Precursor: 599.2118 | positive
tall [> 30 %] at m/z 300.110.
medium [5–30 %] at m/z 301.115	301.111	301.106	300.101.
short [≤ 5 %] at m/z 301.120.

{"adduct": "[2M+H]+", "formula": "C14H13N5O3", "instrument": "Bruker timsTOF Pro 2", "collision_energy": "20 eV", "ccs": "215.6"}
